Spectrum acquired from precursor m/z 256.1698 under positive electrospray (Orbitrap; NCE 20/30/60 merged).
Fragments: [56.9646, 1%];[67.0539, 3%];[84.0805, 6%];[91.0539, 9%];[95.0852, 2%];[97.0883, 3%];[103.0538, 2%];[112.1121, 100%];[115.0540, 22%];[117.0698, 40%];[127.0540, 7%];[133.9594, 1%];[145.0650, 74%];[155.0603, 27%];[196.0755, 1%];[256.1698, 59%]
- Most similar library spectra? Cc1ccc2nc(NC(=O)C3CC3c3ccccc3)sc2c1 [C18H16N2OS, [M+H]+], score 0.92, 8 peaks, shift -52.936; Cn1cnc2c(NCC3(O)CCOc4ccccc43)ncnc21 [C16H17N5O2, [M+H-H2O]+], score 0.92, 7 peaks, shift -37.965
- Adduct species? [M+H-H2O]+
- What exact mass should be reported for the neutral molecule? 273.1729
- Best-fit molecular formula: C17H23NO2
- Structure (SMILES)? N1(C(=O)C2CC2c2ccccc2)CCCC1C(C)(C)O
